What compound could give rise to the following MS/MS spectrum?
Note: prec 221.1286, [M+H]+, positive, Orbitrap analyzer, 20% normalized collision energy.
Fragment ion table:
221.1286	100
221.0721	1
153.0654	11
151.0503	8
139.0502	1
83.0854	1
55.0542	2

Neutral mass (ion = [M+H]+): 221.1286 - 1.0073 = 220.1213 Da.
Only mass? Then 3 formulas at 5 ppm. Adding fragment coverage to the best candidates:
C12H16N2O2 +0.7 ppm, 100%
C9H17FN2O3 -4.5 ppm, 14%
C7H17ClN6 +4.5 ppm, 62%
Flag: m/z 151.0503 has no C7H17ClN6-derived formula; C12H16N2O2 gives C7H7N2O2+.
We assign C12H16N2O2, which fits the MS/MS peaks best (+0.7 ppm; RDBE = 6).
Peak-by-peak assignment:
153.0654 C7H9N2O2+, loss of C5H8
151.0503 C7H7N2O2+, loss of C5H10
For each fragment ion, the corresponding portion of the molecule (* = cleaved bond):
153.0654 *CN(*)c1cc(C(=O)O)ccn1
151.0503 *CN(*)c1cc(C(=O)O)ccn1
Which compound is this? 2-(2-ethylpyrrolidin-1-yl)pyridine-4-carboxylic acid, C12H16N2O2, SMILES N1(c2cc(C(=O)O)ccn2)CCCC1CC.
